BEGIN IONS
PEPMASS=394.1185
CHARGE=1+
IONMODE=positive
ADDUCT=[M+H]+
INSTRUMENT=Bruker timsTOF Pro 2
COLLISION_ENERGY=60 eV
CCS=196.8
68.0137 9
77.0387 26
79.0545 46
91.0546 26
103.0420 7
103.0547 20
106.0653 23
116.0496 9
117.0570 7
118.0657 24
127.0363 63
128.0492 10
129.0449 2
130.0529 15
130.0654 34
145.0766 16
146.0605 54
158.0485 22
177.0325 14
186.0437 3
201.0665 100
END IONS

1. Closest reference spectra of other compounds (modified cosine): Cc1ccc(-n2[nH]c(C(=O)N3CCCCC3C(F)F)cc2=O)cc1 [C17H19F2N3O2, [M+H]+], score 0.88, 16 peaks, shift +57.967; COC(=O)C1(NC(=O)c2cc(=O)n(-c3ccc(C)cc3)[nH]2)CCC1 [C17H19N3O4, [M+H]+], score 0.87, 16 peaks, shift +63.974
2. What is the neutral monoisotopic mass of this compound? 393.1100
3. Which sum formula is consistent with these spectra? C19H15F4N3O2
4. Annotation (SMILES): Cc1ccc(-n2[nH]c(C(=O)NC(c3ccc(F)cc3)C(F)(F)F)cc2=O)cc1
5. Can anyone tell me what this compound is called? 1-(4-methylphenyl)-5-oxo-N-[2,2,2-trifluoro-1-(4-fluorophenyl)ethyl]-2,5-dihydro-1H-pyrazole-3-carboxamide
